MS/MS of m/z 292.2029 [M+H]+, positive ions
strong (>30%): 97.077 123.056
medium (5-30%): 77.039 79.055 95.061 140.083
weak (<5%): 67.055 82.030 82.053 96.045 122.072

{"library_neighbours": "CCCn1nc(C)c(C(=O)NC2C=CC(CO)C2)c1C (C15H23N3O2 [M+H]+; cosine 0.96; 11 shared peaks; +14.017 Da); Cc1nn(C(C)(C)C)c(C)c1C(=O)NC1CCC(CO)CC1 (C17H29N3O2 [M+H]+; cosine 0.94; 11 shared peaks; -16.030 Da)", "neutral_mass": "291.1947", "formula": "C16H25N3O2", "rdbe": "6", "smiles": "Cc1nn(C(C)(C)C)c(C)c1C(=O)NC1C=CC(CO)C1", "instrument": "Bruker timsTOF Pro 2", "collision_energy": "60 eV", "ccs": "175.9"}
